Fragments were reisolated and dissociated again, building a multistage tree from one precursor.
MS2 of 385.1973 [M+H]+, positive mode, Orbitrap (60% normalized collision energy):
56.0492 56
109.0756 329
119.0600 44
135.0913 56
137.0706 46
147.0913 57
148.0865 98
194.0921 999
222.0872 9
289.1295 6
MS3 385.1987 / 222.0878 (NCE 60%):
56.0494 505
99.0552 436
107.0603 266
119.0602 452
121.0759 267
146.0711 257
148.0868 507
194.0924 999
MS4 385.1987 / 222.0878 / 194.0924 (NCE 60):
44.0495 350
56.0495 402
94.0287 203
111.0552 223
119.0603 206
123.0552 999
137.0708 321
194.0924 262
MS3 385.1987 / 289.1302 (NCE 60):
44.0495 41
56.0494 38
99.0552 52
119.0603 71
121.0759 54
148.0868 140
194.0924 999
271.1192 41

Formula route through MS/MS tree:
C19H25N6O3+, minus C5H8N2 gives C14H17N4O3+
{"formula": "C19H24N6O3", "smiles": "Cc1c(C2OCCC2NC(=O)c2cc(N3CCNC(=O)C3)ccn2)cnn1C"}
